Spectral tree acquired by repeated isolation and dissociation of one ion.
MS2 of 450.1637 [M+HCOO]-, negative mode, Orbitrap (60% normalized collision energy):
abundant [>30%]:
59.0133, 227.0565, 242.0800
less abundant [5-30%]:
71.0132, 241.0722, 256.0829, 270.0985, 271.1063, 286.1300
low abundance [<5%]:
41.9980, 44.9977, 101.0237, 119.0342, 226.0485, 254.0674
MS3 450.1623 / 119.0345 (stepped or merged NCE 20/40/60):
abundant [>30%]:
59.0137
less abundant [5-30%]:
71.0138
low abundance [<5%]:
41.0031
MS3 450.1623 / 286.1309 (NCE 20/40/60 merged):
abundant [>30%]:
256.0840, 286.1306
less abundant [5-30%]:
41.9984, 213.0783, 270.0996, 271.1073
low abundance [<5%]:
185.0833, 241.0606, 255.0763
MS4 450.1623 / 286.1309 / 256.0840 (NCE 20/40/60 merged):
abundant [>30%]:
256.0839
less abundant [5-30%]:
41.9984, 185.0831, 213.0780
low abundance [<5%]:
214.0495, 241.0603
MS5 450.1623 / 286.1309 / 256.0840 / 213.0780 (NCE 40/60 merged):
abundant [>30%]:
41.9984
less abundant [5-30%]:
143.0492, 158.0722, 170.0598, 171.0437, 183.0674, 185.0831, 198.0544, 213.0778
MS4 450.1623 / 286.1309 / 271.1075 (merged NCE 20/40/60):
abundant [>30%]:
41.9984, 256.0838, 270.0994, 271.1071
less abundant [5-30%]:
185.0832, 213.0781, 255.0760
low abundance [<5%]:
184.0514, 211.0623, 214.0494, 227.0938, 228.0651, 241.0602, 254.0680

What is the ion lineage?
C19H24N5O8-, minus C15H17N5O4 gives C4H7O4-
C19H24N5O8-, minus C5H8O6 gives C14H16N5O2-, minus C2H6 gives C12H10N5O2-, minus CHNO gives C11H9N4O-
C19H24N5O8-, minus C5H8O6 gives C14H16N5O2-, minus CH3 gives C13H13N5O2-
1. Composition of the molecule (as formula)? C18H23N5O6
2. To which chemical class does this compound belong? Organoheterocyclic compounds > Pteridines and derivatives
3. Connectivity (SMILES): Cc1cc2nc3c(=O)[nH]c(=O)nc-3n(CC(O)C(O)C(O)CO)c2cc1N(C)C
4. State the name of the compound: Roseoflavin
